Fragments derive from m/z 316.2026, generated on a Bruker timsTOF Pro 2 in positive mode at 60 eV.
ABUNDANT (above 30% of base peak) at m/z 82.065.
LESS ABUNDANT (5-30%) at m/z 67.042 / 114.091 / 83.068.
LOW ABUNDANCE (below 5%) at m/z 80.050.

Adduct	[M+H]+
Neutral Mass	315.1947
Precursor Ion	C18H26N3O2+
Formula	C18H25N3O2
Smiles	CCCN(Cc1ccc(C#N)cc1)C(=O)C1CC(OC)CN1C
Name	(2S,4S)-N-[(4-cyanophenyl)methyl]-4-methoxy-1-methyl-N-propylpyrrolidine-2-carboxamide
